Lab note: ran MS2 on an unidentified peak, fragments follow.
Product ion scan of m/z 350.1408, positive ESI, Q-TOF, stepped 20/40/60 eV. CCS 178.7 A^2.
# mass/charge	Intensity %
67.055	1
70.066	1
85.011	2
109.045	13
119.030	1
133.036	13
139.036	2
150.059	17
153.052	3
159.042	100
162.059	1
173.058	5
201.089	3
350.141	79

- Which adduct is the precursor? [M+H]+
- Neutral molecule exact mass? 349.1323
- The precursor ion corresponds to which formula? C16H23F3NO2S+
- List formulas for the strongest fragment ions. 201.089 C11H12F3+, 173.058 C9H8F3+, 150.059 C5H12NO2S+
- Determine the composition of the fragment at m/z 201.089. C11H12F3+
- Proposed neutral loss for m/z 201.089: C5H11NO2S
- What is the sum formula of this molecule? C16H22F3NO2S
- What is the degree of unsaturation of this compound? 5
- Identify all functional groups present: secondary amine, benzene ring, trifluoromethyl
- Inferred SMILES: CC(C)(CNC1CCCS(=O)(=O)C1)c1ccc(C(F)(F)F)cc1
